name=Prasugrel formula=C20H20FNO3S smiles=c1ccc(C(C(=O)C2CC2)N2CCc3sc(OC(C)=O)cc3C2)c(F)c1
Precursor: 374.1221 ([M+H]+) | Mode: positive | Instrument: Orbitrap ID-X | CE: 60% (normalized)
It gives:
+++, over 30%	109.0446 [C7H6F+]	149.0760 [C10H10F+]	177.0712 [C11H10FO+]
++, 5 to 30%	129.0697 [C10H9+]	135.0603 [C9H8F+]	147.0603 [C10H8F+]	149.0397 [C9H6FO+]
+, up to 5%	134.0526 [C9H7F+]	162.0476 [C10H7FO+]	206.0979 [C12H13FNO+]
